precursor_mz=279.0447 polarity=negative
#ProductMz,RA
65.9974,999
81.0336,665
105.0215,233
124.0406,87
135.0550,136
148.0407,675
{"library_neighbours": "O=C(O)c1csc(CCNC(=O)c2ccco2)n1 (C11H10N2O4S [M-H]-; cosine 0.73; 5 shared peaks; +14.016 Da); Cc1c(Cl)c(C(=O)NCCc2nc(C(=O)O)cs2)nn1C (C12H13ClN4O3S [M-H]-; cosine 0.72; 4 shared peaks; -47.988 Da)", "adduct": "[M-H]-", "formula": "C12H12N2O4S", "name": "2-{2-[(5-methylfuran-2-yl)formamido]ethyl}-1,3-thiazole-4-carboxylic acid", "smiles": "Cc1ccc(C(=O)NCCc2nc(C(=O)O)cs2)o1", "instrument": "Bruker timsTOF Pro 2", "collision_energy": "60 eV", "ccs": "186.6"}
